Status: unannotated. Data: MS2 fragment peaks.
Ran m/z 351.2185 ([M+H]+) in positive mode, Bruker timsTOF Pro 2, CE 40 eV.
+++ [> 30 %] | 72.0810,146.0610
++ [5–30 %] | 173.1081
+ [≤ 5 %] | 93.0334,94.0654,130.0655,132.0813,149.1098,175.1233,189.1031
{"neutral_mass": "350.2107", "fragments": "189.1031 C11H13N2O+, 173.1081 C11H13N2+, 146.0610 C9H8NO+, 132.0813 C9H10N+, 72.0810 C4H10N+", "formula": "C21H26N4O", "rdbe": "11", "groups": "tertiary amine; benzene ring; pyridine; pyrrolidine", "smiles": "CC(c1nc2ccccc2o1)N(C)CC1CCN(C)C1c1cccnc1"}
